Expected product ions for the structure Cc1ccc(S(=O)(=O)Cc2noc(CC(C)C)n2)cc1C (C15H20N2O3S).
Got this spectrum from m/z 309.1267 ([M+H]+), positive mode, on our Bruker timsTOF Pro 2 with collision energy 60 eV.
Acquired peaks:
[
moz:146.084; I:959
moz:145.077; I:1000
moz:105.070; I:366
moz:103.055; I:201
moz:91.055; I:704
moz:79.054; I:218
moz:77.039; I:260
]
CCS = 174.1
